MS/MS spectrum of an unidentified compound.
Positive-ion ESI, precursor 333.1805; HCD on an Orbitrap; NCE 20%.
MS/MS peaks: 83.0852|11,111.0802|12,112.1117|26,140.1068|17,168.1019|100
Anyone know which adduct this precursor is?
[M+H]+
What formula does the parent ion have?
C18H25N2O4+
Annotate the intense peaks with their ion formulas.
168.1019 C9H14NO2+, 140.1068 C8H14NO+, 112.1117 C7H14N+
Elemental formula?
C18H24N2O4
Molecular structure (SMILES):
CCOC(=O)c1cccc(NC(=O)CNC(=O)C2CCCCC2)c1
